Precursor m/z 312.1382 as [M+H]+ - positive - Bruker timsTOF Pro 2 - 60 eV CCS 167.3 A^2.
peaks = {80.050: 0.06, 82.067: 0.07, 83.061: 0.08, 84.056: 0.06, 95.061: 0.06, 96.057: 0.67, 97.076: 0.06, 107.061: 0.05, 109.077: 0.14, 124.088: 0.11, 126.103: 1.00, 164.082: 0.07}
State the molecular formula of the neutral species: C14H21N3O3S
Candidate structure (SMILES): C=CCCS(=O)(=O)N1CCCC(c2noc(C3CC3)n2)C1
